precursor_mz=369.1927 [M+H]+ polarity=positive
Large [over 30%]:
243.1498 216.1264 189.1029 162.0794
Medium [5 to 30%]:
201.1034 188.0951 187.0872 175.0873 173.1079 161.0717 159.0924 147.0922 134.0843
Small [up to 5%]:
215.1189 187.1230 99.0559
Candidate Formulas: C20H24N4O3 (+1.6 ppm), C14H29ClN4O5 (+7.5 ppm), C18H34Cl2O3 (-8.4 ppm); 59 CHNOPSFCl formulas within 10 ppm
Formula: C20H24N4O3
Fragments: 243.1498 C15H19N2O+; 216.1264 C13H16N2O+; 189.1029 C11H13N2O+; 188.0951 C11H12N2O+; 187.0872 C11H11N2O+; 175.0873 C10H11N2O+; 162.0794 C9H10N2O+; 147.0922 C9H11N2+
Smiles: Cc1cc(NC(=O)C(C)Nc2ccc3c(c2)CCC(=O)N3CC2CC2)no1
Instrument: Bruker timsTOF Pro 2
Collision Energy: 40 eV
Ccs: 197.2
